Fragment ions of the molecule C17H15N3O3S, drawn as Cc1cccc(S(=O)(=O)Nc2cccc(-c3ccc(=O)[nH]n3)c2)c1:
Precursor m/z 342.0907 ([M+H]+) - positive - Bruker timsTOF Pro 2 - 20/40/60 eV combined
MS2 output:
342.091 = 100 C17H16N3O3S+; 187.075 = 97; 186.067 = 15 C10H8N3O+; 172.051 = 5; 160.064 = 64; 159.079 = 2; 159.057 = 5; 158.072 = 3 C9H8N3+; 147.056 = 3; 134.048 = 4; 133.059 = 4; 131.063 = 19; 130.066 = 18; 105.058 = 5; 104.050 = 3; 103.055 = 5; 79.042 = 2
